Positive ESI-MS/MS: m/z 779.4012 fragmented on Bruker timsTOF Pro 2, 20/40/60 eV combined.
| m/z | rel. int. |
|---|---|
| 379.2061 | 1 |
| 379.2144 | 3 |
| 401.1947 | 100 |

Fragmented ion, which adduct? [2M+Na]+
Formula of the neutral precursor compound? C22H26N4O2
Looking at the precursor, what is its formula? C44H52N8NaO4+
Fragmentation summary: 401.1947 C22H26N4NaO2+
Calculate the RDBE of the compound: 12
